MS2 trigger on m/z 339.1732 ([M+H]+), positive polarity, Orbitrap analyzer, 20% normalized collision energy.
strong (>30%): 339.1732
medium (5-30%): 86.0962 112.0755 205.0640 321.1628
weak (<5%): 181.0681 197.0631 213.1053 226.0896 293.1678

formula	C17H26N2O3S
smiles	CC(C)(C)c1ccc(S(=O)(=O)NCC(=O)N2CCCCC2)cc1
